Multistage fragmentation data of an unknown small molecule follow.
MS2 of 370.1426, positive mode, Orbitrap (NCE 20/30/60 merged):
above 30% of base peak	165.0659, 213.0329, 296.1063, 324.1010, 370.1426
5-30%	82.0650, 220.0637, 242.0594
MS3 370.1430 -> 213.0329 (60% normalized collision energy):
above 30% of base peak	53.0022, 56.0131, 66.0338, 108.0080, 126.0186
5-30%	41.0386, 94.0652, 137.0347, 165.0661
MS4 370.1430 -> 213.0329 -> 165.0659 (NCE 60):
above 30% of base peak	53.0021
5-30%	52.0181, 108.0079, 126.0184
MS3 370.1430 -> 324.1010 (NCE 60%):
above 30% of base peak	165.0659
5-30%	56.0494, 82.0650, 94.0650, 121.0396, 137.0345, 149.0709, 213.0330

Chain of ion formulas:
C16H24N3O5S+ -(C8H15NO2)-> C8H9N2O3S+ -(OS)-> C8H9N2O2+
C16H24N3O5S+ -(C2H6O)-> C14H18N3O4S+
Q: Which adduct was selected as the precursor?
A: [M+H]+
Q: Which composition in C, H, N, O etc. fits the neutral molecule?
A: C16H23N3O5S
Q: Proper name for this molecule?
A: ETHYL 1-({1-OXO-1H,2H,3H,4H,5H-PYRROLO[1,2-A][1,4]DIAZEPIN-8-YL}SULFONYL)PIPERIDINE-4-CARBOXYLATE
Q: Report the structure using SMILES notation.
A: CCOC(=O)C1CCN(S(=O)(=O)c2cc3n(c2)CCCNC3=O)CC1
